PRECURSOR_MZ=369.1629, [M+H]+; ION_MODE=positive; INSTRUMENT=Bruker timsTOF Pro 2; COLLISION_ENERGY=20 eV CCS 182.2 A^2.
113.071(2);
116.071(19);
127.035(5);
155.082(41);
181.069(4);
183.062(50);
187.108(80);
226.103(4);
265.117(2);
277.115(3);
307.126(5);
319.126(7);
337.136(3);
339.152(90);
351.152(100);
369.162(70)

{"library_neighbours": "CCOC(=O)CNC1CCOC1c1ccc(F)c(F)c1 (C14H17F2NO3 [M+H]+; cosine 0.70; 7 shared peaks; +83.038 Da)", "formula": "C18H22F2N2O4", "fragments": "351.152 C18H21F2N2O3+; 339.152 C17H21F2N2O3+; 187.108 C8H15N2O3+; 183.062 C10H9F2O+; 155.082 C7H11N2O2+", "rdbe": "8", "smiles": "COC(=O)CCN1CCC(NC2CCOC2c2ccc(F)c(F)c2)C1=O"}
